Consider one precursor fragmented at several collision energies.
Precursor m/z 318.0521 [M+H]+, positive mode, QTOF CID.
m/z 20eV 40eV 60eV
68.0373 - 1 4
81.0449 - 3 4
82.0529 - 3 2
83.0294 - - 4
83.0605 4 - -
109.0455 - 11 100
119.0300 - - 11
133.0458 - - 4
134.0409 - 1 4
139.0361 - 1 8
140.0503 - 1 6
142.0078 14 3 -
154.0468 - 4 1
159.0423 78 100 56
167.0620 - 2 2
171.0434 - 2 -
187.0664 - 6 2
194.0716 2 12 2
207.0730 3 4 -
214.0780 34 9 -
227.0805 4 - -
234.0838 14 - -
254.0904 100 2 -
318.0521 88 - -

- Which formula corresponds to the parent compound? C12H10F3N3O2S
- Structure, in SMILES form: O=S(=O)(Cc1ccccc1C(F)(F)F)Nc1cnccn1
